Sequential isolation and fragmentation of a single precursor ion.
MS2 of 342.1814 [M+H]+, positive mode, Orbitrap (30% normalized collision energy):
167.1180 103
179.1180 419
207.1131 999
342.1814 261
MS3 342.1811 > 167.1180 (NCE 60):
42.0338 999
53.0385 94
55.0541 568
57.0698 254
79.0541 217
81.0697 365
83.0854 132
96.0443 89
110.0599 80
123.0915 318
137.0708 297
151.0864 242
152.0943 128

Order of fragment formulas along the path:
C19H24N3O3+ -(C10H9NO2)-> C9H15N2O+
1. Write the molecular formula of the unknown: C19H23N3O3
2. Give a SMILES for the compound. c1(C(C)=O)cccc(NC(=O)Cn2c(C)nc(C(C)(C)C)cc2=O)c1
